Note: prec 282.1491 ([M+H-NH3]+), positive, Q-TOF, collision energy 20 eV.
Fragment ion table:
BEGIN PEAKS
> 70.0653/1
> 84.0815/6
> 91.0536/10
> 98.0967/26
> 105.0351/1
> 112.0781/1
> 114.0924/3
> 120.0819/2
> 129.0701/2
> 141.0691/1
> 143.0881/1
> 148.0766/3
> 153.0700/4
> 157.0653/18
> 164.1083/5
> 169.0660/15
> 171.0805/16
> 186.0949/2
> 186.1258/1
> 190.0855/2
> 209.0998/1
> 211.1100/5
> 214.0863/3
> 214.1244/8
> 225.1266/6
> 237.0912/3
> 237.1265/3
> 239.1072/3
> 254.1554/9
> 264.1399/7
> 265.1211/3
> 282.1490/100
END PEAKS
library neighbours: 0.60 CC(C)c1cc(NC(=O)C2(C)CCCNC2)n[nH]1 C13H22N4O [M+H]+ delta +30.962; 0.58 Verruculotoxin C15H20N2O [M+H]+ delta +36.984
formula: C18H22N2O2
groups: amide; primary amine; benzene ring; piperidine; furan
smiles: CC1CCN(C(=O)C(N)c2ccccc2)C(c2ccco2)C1
